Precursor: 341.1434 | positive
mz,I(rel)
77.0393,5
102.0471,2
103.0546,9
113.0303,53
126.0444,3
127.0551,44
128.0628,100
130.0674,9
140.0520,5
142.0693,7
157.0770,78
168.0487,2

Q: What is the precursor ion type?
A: [M+H]+
Q: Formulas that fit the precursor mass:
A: C18H20N4OS (+1.0 ppm), C9H20F4N4O5 (-2.5 ppm), C13H20F4N4S (+4.8 ppm), C12H22F2N4O3S (-5.7 ppm); 60 CHNOPSFCl formulas within 10 ppm
Q: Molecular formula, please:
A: C18H20N4OS
Q: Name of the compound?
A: 4-methyl-2-propyl-N-{[4-(1H-pyrazol-5-yl)phenyl]methyl}-1,3-thiazole-5-carboxamide
Q: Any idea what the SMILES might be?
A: CCCc1nc(C)c(C(=O)NCc2ccc(-c3ccn[nH]3)cc2)s1
Q: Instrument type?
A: Bruker timsTOF Pro 2
Q: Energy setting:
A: 60 eV
Q: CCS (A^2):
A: 191.9
